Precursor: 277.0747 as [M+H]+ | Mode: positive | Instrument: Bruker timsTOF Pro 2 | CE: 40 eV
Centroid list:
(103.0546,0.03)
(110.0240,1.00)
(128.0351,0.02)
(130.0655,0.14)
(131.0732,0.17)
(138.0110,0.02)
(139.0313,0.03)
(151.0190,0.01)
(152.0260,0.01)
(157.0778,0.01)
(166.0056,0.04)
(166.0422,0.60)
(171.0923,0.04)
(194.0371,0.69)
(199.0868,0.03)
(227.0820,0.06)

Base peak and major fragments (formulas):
194.0371 C10H9ClNO+, 166.0422 C9H9ClN+, 110.0240 C5H4NO2+
Product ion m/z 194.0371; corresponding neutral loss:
C4H5NO
Which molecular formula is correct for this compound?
C14H13ClN2O2
Which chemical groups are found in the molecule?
amide; benzene ring; aryl chloride
SMILES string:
Cc1cc(C(=O)N2CCCc3cccc(Cl)c32)no1
